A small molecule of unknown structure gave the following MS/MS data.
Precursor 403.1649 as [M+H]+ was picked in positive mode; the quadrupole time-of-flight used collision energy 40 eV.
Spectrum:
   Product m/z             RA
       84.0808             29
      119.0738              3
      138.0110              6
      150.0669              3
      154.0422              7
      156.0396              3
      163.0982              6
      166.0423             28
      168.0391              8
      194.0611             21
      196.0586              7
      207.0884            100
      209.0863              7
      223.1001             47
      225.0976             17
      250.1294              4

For [M+H]+ the neutral molecule weighs 403.1649 - 1.0073 = 402.1576.
Of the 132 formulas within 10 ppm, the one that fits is C19H23ClN6O2 (+1.3 ppm, RDBE 11).
Assign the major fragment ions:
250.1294 C11H16N5O2+, loss of C8H8ClN
223.1001 C12H16ClN2+, loss of C7H8N4O2
207.0884 C9H11N4O2+, loss of C10H13ClN2
166.0423 C9H9ClN+, loss of C10H15N5O2
163.0982 C8H11N4+, loss of C11H13ClN2O2
154.0422 C8H9ClN+, loss of C11H15N5O2
138.0110 C7H5ClN+, loss of C12H19N5O2
84.0808 C5H10N+, loss of C14H14ClN5O2
Q: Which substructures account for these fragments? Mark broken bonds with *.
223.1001 *CCN1CCN(c2ccccc2Cl)CC1
207.0884 *CCn1cnc2c1c(=O)n(C)c(=O)n2C
Here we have 7-{2-[4-(2-chlorophenyl)piperazin-1-yl]ethyl}-1,3-dimethyl-2,3,6,7-tetrahydro-1H-purine-2,6-dione, C19H23ClN6O2, whose SMILES is c1(=O)n(C)c(=O)c2c(ncn2CCN2CCN(c3ccccc3Cl)CC2)n1C.
